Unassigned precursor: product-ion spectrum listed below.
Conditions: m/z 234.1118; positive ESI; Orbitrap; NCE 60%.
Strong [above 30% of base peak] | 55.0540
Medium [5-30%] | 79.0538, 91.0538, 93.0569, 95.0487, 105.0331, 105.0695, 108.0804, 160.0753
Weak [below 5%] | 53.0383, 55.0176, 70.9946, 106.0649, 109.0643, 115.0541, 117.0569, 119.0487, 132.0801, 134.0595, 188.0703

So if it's [M+H]+, the molecule itself is 234.1118 - 1.0073 = 233.1045 Da.
Entry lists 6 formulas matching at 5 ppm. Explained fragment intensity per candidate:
C8H16ClN5O +0.8 ppm, 76%
C7H16N5O2P +1.6 ppm, 94%
C11H17F2NS -1.9 ppm, 75%
C13H15NO3 -2.9 ppm, 98%
C6H12FN7O2 +3.7 ppm, 98%
Rather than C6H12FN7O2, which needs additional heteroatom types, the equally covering C13H15NO3 is selected (-2.9 ppm, RDBE 7).
Fragment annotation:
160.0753 C10H10NO+, loss of C3H6O2 (methyl acetate or propionic acid)
108.0804 C7H10N+, loss of C6H6O3
95.0487 C6H7O+, loss of C7H9NO2
93.0569 C6H7N+, loss of C7H9O3
91.0538 C7H7+, loss of C6H9NO3
79.0538 C6H7+, loss of C7H9NO3
55.0540 C4H7+, loss of C9H9NO3
Matched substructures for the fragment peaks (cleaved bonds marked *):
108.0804 *Nc1cc(*)ccc1C
91.0538 *c1ccc(C)c(*)c1
55.0540 *C1CCC1
Identified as C(=O)(Nc1cc(C(=O)O)ccc1C)C1CCC1 (molecular formula C13H15NO3).
